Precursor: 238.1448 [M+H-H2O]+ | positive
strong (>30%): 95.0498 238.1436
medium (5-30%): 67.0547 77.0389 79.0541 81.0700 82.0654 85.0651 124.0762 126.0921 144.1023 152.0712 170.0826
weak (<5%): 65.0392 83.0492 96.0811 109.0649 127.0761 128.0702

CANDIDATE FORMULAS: C10H22FNO5 (-0.4 ppm), C13H21NO4 (+4.0 ppm), C8H22ClN5O2 (+7.4 ppm); 9 CHNOPSFCl formulas within 10 ppm
FORMULA: C13H21NO4
RDBE: 4
SMILES: O=C(O)CC1CCN(C(=O)C2(O)CCCC2)CC1
INSTRUMENT: Bruker timsTOF Pro 2
COLLISION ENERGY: 20/40/60 eV combined
CCS: 154.2
